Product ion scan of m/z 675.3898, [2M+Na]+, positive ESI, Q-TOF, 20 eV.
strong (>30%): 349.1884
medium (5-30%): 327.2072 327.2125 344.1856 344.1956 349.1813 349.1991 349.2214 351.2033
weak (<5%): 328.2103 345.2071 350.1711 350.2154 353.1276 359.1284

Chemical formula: C20H26N2O2
Annotated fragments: 349.1884 C20H26N2NaO2+
